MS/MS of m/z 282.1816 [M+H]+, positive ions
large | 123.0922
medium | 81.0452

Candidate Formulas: C14H23N3O3 (+1.4 ppm), C8H24N7O2P (+5.0 ppm), C14H26ClF2N (+7.6 ppm), C14H23F4N (-8.3 ppm); 10 CHNOPSFCl formulas within 10 ppm
Formula: C14H23N3O3
Fragments: 123.0922 C7H11N2+, 81.0452 C4H5N2+
Smiles: COCC1(C(=O)O)CCCN1Cc1cnn(C(C)C)c1
Instrument: Bruker timsTOF Pro 2
Collision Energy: 20 eV
Ccs: 168.2
